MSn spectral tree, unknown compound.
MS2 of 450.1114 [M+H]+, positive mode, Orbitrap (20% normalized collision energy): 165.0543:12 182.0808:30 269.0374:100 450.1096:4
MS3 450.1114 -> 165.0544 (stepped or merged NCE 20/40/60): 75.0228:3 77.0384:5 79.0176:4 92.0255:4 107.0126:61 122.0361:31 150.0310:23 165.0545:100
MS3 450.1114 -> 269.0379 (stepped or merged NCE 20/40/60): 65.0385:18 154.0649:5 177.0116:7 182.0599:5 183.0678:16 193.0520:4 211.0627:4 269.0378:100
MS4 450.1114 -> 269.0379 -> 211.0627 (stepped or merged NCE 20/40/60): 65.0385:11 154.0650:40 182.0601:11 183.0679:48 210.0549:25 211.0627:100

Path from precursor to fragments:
C23H20N3O5S+ -(C14H11N3O2S)-> C9H9O3+
C23H20N3O5S+ -(C9H11NO3)-> C14H9N2O2S+ -(CNS)-> C13H9NO2+
{"formula": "C23H19N3O5S", "smiles": "c1(-c2ccc(NC(=S)NC(=O)c3c(OC)cccc3OC)cc2O)nc2ccccc2o1"}
